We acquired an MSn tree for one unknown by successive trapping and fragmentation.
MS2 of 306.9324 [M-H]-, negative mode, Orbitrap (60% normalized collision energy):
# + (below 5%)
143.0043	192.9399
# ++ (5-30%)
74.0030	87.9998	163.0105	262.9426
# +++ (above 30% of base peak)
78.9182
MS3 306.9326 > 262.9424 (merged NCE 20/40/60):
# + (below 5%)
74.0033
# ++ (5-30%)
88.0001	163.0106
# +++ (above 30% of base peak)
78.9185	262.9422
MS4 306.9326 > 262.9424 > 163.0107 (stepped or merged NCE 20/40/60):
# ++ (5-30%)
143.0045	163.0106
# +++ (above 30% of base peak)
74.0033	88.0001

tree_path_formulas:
C9H3BrF3N2O2- -(CO2)-> C8H3BrF3N2- -(BrFH2)-> C8HF2N2-
So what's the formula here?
C9H4BrF3N2O2
Deduced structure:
FC(F)(F)c1cc(Br)cn2cc(C(=O)O)nc12
